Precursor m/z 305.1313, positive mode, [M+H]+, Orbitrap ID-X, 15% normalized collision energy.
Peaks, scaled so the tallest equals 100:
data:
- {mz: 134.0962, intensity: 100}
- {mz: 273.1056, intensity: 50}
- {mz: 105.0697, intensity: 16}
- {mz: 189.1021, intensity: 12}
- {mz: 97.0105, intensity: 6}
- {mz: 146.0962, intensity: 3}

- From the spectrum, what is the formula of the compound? C16H20N2O2S
- Compute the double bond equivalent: 8
- Molecular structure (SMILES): COC(CNC(=O)NCc1cccs1)c1ccccc1C
